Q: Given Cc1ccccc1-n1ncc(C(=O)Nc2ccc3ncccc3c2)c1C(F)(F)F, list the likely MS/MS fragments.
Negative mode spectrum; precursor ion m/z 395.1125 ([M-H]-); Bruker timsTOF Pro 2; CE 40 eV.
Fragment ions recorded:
68.9963 3 CF3-
106.0667 8
155.0615 100 C10H7N2-
158.0415 9
165.0455 2 C11H5N2-
184.0382 7
185.0522 5 C11H6FN2-
198.0534 11
205.0585 3 C11H7F2N2-
225.0652 70 C11H8F3N2-
